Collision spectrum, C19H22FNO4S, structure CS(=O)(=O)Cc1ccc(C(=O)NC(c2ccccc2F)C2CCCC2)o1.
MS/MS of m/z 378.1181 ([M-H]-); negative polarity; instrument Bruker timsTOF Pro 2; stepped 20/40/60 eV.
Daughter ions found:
{"msms": [[63.964,0.26],[78.987,1.00],[159.012,0.15],[184.008,0.13],[198.093,0.02],[299.131,0.02],[378.119,0.58]]}
CCS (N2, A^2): 192.7
